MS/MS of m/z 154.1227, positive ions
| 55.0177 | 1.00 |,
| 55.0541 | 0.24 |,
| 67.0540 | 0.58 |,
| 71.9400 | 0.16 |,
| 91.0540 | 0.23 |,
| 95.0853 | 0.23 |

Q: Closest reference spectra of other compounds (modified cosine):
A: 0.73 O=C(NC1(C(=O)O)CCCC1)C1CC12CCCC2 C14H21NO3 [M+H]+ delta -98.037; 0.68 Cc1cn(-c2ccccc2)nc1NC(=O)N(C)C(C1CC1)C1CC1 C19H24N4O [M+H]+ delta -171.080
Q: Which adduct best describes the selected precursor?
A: [M+H-H2O]+
Q: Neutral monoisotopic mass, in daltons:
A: 171.1259
Q: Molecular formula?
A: C9H17NO2
Q: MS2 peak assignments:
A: 95.0853 C7H11+; 67.0540 C5H7+; 55.0541 C4H7+; 55.0177 C3H3O+
Q: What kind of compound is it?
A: Amino acids, peptides, and analogues
Q: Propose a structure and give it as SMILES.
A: NCC1(CC(=O)O)CCCCC1
Q: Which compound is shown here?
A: gabapentin
Q: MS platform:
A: Orbitrap ID-X
Q: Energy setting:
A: 60% (normalized)
